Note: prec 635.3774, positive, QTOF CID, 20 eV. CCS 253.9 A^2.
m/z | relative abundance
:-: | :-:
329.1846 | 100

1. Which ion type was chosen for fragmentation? [2M+Na]+
2. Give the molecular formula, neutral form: C17H26N2O3
3. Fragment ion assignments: 329.1846 C17H26N2NaO3+
